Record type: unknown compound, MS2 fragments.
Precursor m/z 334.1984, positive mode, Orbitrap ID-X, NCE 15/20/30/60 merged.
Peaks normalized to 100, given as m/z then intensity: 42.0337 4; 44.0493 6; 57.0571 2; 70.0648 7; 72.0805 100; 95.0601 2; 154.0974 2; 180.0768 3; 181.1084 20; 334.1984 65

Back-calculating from [M+H]+, 334.1984 - 1.0073 yields a neutral mass of 333.1911 Da.
Filtering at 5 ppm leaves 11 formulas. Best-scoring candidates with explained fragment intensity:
C15H23N7O2 -0.6 ppm, 100%
C15H31N3OS2 +0.8 ppm, 98%
C12H27ClF3N5 +1.2 ppm, 88%
C12H24FN7O3 -4.0 ppm, 98%
Unlike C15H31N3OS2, C15H23N7O2 can explain m/z 180.0768, namely as C8H10N3O2+.
Assigned: C15H23N7O2; ppm error -0.6; rings + double bonds 8.
Explained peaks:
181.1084 C8H13N4O+, loss of C7H11N3O
72.0805 C4H10N+, loss of C11H14N6O2
70.0648 C4H8N+, loss of C11H16N6O2; pyrrolinium (proline/pyrrolidine immonium)
44.0493 C2H6N+, loss of C13H18N6O2
42.0337 C2H4N+, loss of C13H20N6O2
Identified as Cc1nc(C2CCN(C(=O)Nc3cnn(CCN(C)C)c3)C2)no1 (molecular formula C15H23N7O2).
Positional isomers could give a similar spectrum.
